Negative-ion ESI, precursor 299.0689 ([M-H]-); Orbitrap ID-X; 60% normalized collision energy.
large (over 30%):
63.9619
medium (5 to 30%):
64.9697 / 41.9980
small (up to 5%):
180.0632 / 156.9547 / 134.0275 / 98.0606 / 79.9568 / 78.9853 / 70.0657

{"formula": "C10H15F3N2O3S", "smiles": "O=C(NCC1(C(F)(F)F)CC1)N1CCS(=O)(=O)CC1"}
